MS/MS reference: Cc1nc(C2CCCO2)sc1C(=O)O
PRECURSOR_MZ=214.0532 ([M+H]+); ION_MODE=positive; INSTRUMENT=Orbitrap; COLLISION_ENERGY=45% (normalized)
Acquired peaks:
|| m/z (Th) || height || Ion ||
|| 71.049 || 73 || C4H7O+ ||
|| 73.010 || 16 ||  ||
|| 100.021 || 15 || C4H6NS+ ||
|| 112.021 || 16 || C5H6NS+ ||
|| 137.029 || 67 || C7H7NS+ ||
|| 144.011 || 45 || C5H6NO2S+ ||
|| 150.037 || 52 || C8H8NS+ ||
|| 152.053 || 54 || C8H10NS+ ||
|| 157.019 || 20 || C6H7NO2S+ ||
|| 170.027 || 20 || C7H8NO2S+ ||
|| 181.019 || 88 || C8H7NO2S+ ||
|| 183.035 || 32 || C8H9NO2S+ ||
|| 184.043 || 27 || C8H10NO2S+ ||
|| 194.027 || 50 ||  ||
|| 196.043 || 100 || C9H10NO2S+ ||
